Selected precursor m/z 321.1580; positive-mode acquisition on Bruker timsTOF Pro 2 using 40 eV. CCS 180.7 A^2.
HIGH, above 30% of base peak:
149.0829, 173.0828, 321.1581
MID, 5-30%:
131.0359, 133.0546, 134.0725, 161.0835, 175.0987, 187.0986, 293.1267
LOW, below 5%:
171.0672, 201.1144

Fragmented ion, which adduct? [M+H]+
Identify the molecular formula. C16H16N8
Structure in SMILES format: Cc1cn2nc(NC3CCN(c4cnc(C#N)cn4)C3)ccc2n1
So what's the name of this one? 5-[3-({2-methylimidazo[1,2-b]pyridazin-6-yl}amino)pyrrolidin-1-yl]pyrazine-2-carbonitrile
